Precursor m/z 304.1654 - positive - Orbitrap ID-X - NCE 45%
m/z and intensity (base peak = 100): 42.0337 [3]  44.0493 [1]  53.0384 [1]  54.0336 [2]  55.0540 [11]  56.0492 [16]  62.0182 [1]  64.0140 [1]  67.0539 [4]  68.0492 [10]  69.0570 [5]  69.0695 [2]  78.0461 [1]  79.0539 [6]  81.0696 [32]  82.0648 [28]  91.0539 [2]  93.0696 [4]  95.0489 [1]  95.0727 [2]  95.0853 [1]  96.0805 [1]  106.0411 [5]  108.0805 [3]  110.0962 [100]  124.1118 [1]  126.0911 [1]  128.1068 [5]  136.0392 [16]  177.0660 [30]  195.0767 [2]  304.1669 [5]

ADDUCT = [M+H]+
FORMULA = C16H21N3O3
SMILES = CN(C(=O)Cc1ccc([N+](=O)[O-])cc1)C1CN2CCC1CC2
